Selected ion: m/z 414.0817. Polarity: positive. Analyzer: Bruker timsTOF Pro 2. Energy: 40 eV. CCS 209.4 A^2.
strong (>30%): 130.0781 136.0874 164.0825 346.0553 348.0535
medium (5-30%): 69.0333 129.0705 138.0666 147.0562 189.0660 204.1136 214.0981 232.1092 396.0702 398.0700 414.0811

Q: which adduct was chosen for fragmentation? [M+H]+
Determine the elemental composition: C20H20BrN3O2
Groups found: amide; benzene ring; pyridine; aryl bromide
Structure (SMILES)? O=C(NC1CC(c2ccc(Br)cc2)C1)c1ccnc(NC(=O)C2CC2)c1
